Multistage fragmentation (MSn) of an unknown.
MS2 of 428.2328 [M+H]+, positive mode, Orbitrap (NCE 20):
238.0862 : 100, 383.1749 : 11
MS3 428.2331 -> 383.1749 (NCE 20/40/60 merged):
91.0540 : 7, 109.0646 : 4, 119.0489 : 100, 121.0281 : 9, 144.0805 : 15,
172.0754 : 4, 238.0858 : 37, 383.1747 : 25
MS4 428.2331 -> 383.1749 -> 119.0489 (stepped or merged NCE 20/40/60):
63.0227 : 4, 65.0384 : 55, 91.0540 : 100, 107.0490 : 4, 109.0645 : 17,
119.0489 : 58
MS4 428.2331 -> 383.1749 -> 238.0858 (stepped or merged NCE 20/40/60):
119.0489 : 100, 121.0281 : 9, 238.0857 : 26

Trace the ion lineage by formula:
C27H30N3O2+ -(C2H7N)-> C25H23N2O2+ -(C17H16N2O)-> C8H7O+
C27H30N3O2+ -(C2H7N)-> C25H23N2O2+ -(C10H11N)-> C15H12NO2+
1. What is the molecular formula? C27H29N3O2
2. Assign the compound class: Anilides
3. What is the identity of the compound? Mozavaptan
4. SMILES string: Cc1ccccc1C(=O)Nc1ccc(C(=O)N2CCCC(N(C)C)c3ccccc32)cc1
